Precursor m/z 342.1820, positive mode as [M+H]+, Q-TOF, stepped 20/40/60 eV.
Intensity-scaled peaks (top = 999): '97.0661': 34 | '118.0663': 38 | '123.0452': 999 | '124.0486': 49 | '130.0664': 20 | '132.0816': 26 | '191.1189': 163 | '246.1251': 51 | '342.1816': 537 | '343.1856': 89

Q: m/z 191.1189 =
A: C11H15N2O+
Q: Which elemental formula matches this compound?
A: C19H23N3O3
Q: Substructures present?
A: amide, lactam, pyridine, furan
Q: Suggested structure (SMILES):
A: CCN1C(=O)CC(CNC(=O)c2oc(C)cc2C)C1c1cccnc1
Q: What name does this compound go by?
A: N-{[(2R,3S)-1-ethyl-5-oxo-2-(pyridin-3-yl)pyrrolidin-3-yl]methyl}-3,5-dimethylfuran-2-carboxamide
